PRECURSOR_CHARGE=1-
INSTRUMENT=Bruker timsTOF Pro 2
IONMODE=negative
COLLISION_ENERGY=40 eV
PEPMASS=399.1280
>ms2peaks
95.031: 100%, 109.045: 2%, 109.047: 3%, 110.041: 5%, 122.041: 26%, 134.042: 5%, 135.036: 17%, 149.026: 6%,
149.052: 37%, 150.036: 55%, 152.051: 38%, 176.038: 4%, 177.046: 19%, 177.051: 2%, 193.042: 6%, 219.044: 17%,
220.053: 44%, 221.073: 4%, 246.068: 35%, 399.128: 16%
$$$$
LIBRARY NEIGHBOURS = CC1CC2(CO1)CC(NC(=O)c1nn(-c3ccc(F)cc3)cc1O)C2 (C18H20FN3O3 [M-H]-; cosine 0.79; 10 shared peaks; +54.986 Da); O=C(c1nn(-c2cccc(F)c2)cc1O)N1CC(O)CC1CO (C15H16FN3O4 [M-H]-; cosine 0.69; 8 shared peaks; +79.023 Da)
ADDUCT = [M-H]-
FORMULA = C20H18F2N4O3
FRAGMENTS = 246.068 C12H9FN3O2-; 221.073 C11H10FN2O2-; 220.053 C10H7FN3O2-; 152.051 C8H7FNO-; 150.036 C8H5FNO-; 149.052 C8H6FN2-; 122.041 C7H5FN-; 110.041 C6H5FN-
SMILES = Cc1ccc(C(=O)NCCNC(=O)c2nn(-c3ccc(F)cc3)cc2O)cc1F
